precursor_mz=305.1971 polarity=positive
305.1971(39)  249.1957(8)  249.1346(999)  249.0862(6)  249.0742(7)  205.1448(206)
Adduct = [M+H]+
Candidate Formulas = C16H24N4O2 (-0.3 ppm), C9H24N10S (-2.6 ppm), C11H24F4N4O (+3.9 ppm), C13H25FN4O3 (-4.1 ppm); 8 CHNOPSFCl formulas within 5 ppm
Formula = C16H24N4O2
Fragments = 249.1346 C12H17N4O2+, 205.1448 C11H17N4+
Groups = carbamate
Smiles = C(C)(C)(C)OC(=O)N(C)C1CN(c2cc3c(nn2)CCC3)C1
Instrument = Orbitrap ID-X
Collision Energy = 15% (normalized)
